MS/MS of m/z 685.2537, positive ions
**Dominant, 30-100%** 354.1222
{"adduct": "[2M+Na]+", "formula": "C20H17N3O2", "fragments": "354.1222 C20H17N3NaO2+", "instrument": "Bruker timsTOF Pro 2", "collision_energy": "40 eV", "ccs": "249.2"}
